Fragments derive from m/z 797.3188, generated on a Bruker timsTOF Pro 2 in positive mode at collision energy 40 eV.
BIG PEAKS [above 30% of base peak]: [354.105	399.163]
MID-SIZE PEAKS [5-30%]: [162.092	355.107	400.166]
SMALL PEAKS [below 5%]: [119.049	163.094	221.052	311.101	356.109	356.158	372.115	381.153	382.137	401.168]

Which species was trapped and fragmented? [2M+H]+
Neutral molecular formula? C21H20F2N4O2
Identify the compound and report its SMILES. CCNC(=O)c1cccc(CNC(=O)c2nn(-c3c(F)cccc3F)cc2C)c1
